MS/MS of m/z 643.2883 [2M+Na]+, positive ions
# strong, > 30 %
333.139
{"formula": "C16H20F2N2O2", "precursor_ion": "C32H40F4N4NaO4+", "rdbe": "7", "instrument": "Bruker timsTOF Pro 2", "collision_energy": "stepped 20/40/60 eV", "ccs": "255.7"}
